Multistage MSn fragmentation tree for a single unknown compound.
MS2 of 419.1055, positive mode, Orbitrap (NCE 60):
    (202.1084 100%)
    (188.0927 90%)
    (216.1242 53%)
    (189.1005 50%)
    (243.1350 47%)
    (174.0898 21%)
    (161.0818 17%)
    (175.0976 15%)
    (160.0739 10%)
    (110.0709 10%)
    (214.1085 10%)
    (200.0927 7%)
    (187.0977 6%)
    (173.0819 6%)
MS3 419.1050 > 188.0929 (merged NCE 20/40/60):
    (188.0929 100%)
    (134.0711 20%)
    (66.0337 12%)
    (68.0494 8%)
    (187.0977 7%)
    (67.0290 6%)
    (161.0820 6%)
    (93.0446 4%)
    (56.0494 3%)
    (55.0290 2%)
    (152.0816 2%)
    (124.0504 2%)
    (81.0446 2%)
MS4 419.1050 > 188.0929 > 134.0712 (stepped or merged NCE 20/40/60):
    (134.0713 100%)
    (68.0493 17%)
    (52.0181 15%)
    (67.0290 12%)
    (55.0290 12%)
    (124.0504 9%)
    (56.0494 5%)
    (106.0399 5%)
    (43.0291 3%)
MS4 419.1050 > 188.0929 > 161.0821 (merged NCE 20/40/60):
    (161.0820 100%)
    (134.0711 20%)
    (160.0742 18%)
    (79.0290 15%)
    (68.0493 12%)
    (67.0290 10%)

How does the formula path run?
C18H20ClN6O2S+ -(C9H10ClNO2S)-> C9H10N5+ -(C2H2N2)-> C7H8N3+
C18H20ClN6O2S+ -(C9H10ClNO2S)-> C9H10N5+ -(CHN)-> C8H9N4+
1. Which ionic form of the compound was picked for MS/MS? [M+H]+
2. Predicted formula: C18H19ClN6O2S
3. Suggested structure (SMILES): O=S(=O)(c1cccc(Cl)c1)N1CCN(c2cnn3c(C4CC4)nnc3c2)CC1
4. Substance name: 1-(3-CHLOROBENZENESULFONYL)-4-{3-CYCLOPROPYL-[1,2,4]TRIAZOLO[4,3-B]PYRIDAZIN-7-YL}PIPERAZINE
